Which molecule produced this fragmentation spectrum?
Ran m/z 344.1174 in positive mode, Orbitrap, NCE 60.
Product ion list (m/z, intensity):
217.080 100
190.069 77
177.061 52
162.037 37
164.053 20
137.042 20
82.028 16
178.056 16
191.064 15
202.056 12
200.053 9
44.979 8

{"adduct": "[M+H]+", "formula": "C16H17N5O2S", "rdbe": "11", "groups": "ester; aniline nitrogen; benzene ring; thiazole", "smiles": "Cc1ccc(C)c2sc(N3CC(OC(=O)c4cn(C)nn4)C3)nc12"}
